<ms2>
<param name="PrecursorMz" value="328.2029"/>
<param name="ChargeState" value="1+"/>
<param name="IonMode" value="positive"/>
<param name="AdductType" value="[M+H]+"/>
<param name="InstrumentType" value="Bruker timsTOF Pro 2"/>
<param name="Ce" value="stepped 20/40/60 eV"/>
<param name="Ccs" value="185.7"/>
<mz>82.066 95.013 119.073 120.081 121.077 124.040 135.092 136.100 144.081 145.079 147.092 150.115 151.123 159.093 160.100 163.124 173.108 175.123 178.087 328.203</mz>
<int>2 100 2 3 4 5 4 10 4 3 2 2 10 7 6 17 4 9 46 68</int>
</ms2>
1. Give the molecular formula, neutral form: C19H25N3O2
2. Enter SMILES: Cc1c(NC2CCN(C(=O)c3ccoc3)CC2)cccc1N(C)C
